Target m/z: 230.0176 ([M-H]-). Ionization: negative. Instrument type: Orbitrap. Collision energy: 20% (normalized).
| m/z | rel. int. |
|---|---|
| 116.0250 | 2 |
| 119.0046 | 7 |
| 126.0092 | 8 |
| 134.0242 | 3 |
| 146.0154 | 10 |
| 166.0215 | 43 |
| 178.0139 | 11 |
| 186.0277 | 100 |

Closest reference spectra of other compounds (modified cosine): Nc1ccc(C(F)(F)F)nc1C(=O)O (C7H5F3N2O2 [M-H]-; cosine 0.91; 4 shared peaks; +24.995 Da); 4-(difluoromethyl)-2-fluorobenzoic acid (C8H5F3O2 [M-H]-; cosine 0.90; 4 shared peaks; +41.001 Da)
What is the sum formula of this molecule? C8H4F3N3O2
Proposed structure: O=C(O)c1nnc2c(C(F)(F)F)cccn12
Any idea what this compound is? 8-(trifluoromethyl)-[1,2,4]triazolo[4,3-a]pyridine-3-carboxylic acid
